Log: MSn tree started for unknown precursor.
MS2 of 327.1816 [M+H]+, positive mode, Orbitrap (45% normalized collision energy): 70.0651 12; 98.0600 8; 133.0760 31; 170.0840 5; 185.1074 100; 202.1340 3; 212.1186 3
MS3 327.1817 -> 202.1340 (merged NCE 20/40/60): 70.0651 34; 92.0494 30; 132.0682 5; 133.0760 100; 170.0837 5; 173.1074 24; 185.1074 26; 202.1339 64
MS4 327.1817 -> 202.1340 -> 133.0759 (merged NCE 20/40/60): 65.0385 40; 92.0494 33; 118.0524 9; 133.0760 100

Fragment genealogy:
C18H23N4O2+ -(C6H7NO2)-> C12H16N3+ -(C4H7N)-> C8H9N2+
Formula	C18H22N4O2
Smiles	Cn1c(C2CCCN2C(=O)C2CCCC(=O)N2)nc2ccccc21
